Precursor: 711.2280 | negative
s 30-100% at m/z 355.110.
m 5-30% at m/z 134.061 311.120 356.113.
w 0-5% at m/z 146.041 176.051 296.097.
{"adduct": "[2M-H]-", "formula": "C19H17FN2O4", "fragments": "355.110 C19H16FN2O4-, 311.120 C18H16FN2O2-, 134.061 C8H8NO-", "smiles": "CN(C(=O)c1cccc(C(=O)O)c1)C1CCN(c2ccccc2F)C1=O", "instrument": "Bruker timsTOF Pro 2", "collision_energy": "20/40/60 eV combined", "ccs": "249.1"}
